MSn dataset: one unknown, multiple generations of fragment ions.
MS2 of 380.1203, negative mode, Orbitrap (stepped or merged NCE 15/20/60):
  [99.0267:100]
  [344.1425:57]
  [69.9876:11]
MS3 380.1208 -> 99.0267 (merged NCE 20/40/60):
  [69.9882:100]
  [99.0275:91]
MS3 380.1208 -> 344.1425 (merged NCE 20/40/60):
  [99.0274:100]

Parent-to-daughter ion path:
C18H23ClN3O2S- -(ClH)-> C18H22N3O2S-
Ionized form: [M+Cl]-. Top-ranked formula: C18H23N3O2S. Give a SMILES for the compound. CCCc1nnsc1C(=O)NCC1(c2ccccc2)CCOCC1.
